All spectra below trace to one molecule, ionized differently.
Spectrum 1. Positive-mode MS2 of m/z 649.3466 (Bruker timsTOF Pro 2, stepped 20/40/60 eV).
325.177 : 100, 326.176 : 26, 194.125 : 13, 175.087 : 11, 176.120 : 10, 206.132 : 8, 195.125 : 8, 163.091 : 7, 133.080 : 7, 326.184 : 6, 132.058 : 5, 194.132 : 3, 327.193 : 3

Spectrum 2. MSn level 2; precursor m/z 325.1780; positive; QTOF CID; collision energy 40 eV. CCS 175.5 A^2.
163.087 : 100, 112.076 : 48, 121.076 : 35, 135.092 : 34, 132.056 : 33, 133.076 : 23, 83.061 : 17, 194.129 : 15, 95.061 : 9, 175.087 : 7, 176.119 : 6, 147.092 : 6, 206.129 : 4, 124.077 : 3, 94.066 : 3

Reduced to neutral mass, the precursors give 324.1697 from 649.3466 as [2M+H]+; 324.1707 from 325.1780 as [M+H]+.
FORMULA	C17H20N6O
FRAGMENTS	from the [2M+H]+ precursor, 325.177 C17H21N6O+, 195.125 C9H15N4O+, 176.120 C10H14N3+, 175.087 C10H11N2O+
SMILES	CN1C(=O)CCC(CNc2cnccc2C#N)C1c1nccn1C
